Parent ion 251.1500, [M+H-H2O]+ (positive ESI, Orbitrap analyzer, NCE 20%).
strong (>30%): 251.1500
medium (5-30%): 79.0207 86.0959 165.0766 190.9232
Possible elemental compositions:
C10H22F2N4S (-0.1 ppm), C12H20N4O3 (-0.9 ppm), C7H21ClN8O (+2.2 ppm), C11H24O7 (+4.0 ppm)
Assigned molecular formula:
C12H20N4O3
Write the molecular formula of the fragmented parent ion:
C12H19N4O2+
What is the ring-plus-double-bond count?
5
Structure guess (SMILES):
c1cnc(NC(=O)NC(CO)C(C)C)nc1COC
